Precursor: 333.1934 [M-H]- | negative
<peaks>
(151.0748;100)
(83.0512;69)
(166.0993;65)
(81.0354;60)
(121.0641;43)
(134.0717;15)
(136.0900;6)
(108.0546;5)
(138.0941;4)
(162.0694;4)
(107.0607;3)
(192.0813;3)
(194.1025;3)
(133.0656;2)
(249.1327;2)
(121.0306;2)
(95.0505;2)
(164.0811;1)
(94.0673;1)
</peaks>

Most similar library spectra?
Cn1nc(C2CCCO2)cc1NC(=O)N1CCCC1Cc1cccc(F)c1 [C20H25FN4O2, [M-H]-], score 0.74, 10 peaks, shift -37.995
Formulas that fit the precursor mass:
C17H26N4O3 (+0.6 ppm), C15H28F2N4S (+1.2 ppm), C17H34O2S2 (+2.0 ppm), C14H30N4O3S (-9.5 ppm), C13H30N6S2 (+10.0 ppm); 20 CHNOPSFCl formulas within 10 ppm
Anyone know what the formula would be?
C17H26N4O3
Ion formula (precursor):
C17H25N4O3-
Formula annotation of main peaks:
166.0993 C8H12N3O-, 151.0748 C9H11O2-, 121.0641 C8H9O-, 83.0512 C5H7O-, 81.0354 C5H5O-
What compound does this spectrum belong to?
N-[1-methyl-3-(oxolan-2-yl)-1H-pyrazol-5-yl]-6-oxa-9-azaspiro[4.5]decane-9-carboxamide
SMILES:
Cn1nc(C2CCCO2)cc1NC(=O)N1CCOC2(CCCC2)C1
Instrument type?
Bruker timsTOF Pro 2
CE:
60 eV
CCS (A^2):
190.9
